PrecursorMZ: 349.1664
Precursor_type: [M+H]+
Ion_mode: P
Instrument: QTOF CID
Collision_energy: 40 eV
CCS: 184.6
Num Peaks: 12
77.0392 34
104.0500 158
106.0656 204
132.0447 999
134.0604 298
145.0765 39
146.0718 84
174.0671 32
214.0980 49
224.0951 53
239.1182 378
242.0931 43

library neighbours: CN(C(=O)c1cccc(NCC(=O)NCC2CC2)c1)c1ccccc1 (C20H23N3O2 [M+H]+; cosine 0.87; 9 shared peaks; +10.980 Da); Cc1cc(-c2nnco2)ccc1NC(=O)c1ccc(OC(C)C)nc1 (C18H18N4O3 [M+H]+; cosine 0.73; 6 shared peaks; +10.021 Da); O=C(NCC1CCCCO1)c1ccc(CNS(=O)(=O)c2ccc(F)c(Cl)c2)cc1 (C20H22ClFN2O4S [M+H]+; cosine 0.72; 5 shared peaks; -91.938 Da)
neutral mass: 348.1586
formula: C20H20N4O2
precursor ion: C20H21N4O2+
fragments: 239.1182 C15H15N2O+, 224.0951 C14H12N2O+, 214.0980 C12H12N3O+, 146.0718 C8H8N3+, 134.0604 C8H8NO+, 132.0447 C8H6NO+, 106.0656 C7H8N+, 104.0500 C7H6N+
diagnostic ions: 77.0392 = phenyl
groups: amide; aniline nitrogen; benzene ring
smiles: CN(C(=O)c1cccc(NCc2noc(C3CC3)n2)c1)c1ccccc1
